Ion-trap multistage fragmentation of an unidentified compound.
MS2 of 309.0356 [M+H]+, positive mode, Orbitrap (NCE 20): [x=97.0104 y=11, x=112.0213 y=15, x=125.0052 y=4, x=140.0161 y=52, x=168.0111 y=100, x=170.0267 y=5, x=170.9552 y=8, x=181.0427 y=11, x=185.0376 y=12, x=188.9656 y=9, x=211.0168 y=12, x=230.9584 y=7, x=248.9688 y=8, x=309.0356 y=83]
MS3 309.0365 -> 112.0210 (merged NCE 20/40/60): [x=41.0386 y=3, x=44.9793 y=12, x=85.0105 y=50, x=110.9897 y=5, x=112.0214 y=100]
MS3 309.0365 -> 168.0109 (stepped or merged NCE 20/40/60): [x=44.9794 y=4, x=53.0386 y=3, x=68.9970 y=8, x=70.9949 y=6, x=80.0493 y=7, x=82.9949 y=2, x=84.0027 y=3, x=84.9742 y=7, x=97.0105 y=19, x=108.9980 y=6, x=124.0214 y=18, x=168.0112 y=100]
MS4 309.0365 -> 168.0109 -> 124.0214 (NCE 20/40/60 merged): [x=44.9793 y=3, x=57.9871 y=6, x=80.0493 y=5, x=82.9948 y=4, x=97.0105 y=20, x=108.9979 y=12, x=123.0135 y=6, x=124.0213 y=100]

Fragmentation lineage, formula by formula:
C13H13N2O3S2+ -(C8H7NO3S)-> C5H6NS+
C13H13N2O3S2+ -(C6H7NOS)-> C7H6NO2S+ -(CO2)-> C6H6NS+
Q: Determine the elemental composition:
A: C13H12N2O3S2
Q: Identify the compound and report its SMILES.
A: OC(=O)c1ccc(C(C)=NNC(=O)Cc2cccs2)s1
